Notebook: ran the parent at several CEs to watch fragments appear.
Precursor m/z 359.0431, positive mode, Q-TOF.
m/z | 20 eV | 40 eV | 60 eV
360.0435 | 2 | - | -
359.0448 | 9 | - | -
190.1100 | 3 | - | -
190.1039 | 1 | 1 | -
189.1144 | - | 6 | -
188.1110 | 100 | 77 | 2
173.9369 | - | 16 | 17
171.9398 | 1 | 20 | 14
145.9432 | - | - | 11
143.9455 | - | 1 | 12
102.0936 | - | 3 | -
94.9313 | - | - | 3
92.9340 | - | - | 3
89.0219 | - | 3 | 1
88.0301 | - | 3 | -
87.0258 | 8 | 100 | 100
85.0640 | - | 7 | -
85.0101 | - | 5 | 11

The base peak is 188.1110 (C9H18NOS+) when the collision energy is low and 87.0258 (C4H7S+) when it is high.
ADDUCT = [M+H]+
FRAGMENTS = 188.1110 C9H18NOS+; 171.9398 C5H3BrNO+; 143.9455 C4H3BrN+; 87.0258 C4H7S+; 85.0101 C4H5S+
FORMULA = C14H19BrN2O2S
SMILES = O=C(c1cc(Br)c[nH]1)N(CC1CCCO1)C1CCSC1
